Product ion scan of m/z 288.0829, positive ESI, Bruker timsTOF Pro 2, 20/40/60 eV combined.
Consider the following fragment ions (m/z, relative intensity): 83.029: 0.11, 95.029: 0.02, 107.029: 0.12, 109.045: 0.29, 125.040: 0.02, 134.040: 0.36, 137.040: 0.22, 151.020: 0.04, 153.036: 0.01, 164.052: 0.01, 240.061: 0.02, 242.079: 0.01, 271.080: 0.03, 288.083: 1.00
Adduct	[M+H-H2O]+
Formula	C16H13F2NO3
Name	4-fluoro-2-{[4-fluoro-2,6-bis(hydroxymethyl)phenoxy]methyl}benzonitrile
Smiles	N#Cc1ccc(F)cc1COc1c(CO)cc(F)cc1CO
